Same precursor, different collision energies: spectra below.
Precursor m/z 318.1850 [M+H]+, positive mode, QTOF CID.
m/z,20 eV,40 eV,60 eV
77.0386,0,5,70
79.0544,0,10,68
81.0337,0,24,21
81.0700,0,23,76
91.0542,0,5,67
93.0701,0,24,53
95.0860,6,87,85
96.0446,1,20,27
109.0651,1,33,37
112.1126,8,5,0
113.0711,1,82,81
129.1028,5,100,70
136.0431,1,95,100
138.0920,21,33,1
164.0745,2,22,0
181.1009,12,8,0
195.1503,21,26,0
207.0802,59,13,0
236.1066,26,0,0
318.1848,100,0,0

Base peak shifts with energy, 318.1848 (C14H28N3O3S+) first, then 136.0431 (C4H10NO2S+) at the top of the ramp.
FORMULA	C14H27N3O3S
SMILES	CCN(CCCNC(=O)N1CC2C(C1)C2(C)C)S(C)(=O)=O
NAME	N-[3-(N-ethylmethanesulfonamido)propyl]-6,6-dimethyl-3-azabicyclo[3.1.0]hexane-3-carboxamide
